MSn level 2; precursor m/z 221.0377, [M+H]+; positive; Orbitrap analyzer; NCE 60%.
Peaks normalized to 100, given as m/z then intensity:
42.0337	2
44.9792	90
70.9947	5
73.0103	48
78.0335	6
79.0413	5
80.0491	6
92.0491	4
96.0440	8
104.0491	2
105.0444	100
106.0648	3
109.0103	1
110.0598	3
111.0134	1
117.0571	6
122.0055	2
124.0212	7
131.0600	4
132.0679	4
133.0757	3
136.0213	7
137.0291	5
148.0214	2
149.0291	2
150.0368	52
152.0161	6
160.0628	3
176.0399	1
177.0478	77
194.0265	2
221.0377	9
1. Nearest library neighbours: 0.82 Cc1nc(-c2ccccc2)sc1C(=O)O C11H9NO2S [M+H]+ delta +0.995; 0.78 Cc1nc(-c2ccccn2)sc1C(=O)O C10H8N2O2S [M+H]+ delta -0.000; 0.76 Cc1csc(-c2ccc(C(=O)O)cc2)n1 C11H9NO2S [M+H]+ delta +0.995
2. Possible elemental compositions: C10H8N2O2S (-1.0 ppm), C10H5F5 (-3.3 ppm), C6H11ClF2O4 (-4.4 ppm), C5H8F4N2OS (+4.9 ppm); 12 CHNOPSFCl formulas within 5 ppm
3. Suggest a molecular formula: C10H8N2O2S
4. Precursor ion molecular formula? C10H9N2O2S+
5. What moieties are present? carboxylic acid; pyridine; thiazole
6. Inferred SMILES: Cc1nc(-c2cccnc2)sc1C(=O)O
